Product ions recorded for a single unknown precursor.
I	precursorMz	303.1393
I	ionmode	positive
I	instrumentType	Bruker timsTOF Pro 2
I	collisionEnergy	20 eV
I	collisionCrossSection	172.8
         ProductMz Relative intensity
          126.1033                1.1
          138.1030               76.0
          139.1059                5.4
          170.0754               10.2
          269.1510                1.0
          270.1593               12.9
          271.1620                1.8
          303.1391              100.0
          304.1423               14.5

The [M+H]+ assignment implies a neutral mass of 303.1393 - 1.0073 = 302.1320 Da.
The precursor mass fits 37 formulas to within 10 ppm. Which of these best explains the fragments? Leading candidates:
C14H18N6S +2.2 ppm, 82%
C13H22F4OS -2.4 ppm, 82%
C18H22O2S -6.7 ppm, 82%
Candidates C14H18N6S and C18H22O2S share identical fragment coverage; final call C14H18N6S (+2.2 ppm, RDBE 9).
Which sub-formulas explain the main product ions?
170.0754 C7H12N3S+, loss of C7H7N3
138.1030 C7H12N3+, loss of C7H7N3S
Product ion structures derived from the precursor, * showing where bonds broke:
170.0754 *SCc1nnc(C(C)C)n1C
138.1030 *Cc1nnc(C(C)C)n1C
We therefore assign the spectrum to Cc1nnc(SCc2nnc(C(C)C)n2C)c(C#N)c1C, a compound of formula C14H18N6S.
